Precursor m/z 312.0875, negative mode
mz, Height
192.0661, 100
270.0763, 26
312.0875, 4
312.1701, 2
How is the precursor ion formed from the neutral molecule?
[M-H]-
Which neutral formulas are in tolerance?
C17H15NO5 (-0.8 ppm), C18H16FNOS (+3.6 ppm), C11H24NO3PS2 (+4.0 ppm); 26 CHNOPSFCl formulas within 5 ppm
Molecular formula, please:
C17H15NO5
Q: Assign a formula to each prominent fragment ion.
270.0763 C15H12NO4-, 192.0661 C10H10NO3-
What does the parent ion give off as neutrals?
C2H2O (ketene) to 270.0763
Which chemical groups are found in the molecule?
lactone; amide; benzene ring
Structure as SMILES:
CC(=O)Nc1ccc(OC2(C)OC(=O)c3ccccc3O2)cc1
Identify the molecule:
Parcetasal
MS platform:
Orbitrap ID-X
Which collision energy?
NCE 15%
